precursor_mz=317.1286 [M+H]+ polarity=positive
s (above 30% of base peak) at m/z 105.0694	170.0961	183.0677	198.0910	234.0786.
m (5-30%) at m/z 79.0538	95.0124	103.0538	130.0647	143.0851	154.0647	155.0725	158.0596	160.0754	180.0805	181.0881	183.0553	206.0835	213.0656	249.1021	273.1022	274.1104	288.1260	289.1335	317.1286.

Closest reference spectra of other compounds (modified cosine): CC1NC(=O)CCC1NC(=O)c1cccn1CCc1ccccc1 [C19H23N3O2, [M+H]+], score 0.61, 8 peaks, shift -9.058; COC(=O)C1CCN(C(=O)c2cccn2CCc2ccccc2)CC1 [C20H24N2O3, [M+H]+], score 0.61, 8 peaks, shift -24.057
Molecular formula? C20H16N2O2
Main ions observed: 289.1335 C19H17N2O+, 274.1104 C18H14N2O+, 273.1022 C18H13N2O+, 249.1021 C16H13N2O+, 234.0786 C15H10N2O+, 213.0656 C12H9N2O2+, 105.0694 C8H9+, 103.0538 C8H7+
Predicted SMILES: Cc1ccc(-n2c(-c3ccco3)nc3ccccc3c2=O)c(C)c1
Compound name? 3-(2,4-dimethylphenyl)-2-(2-furyl)-4(3H)-quinazolinone
MS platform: Orbitrap ID-X
Collision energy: 60% (normalized)
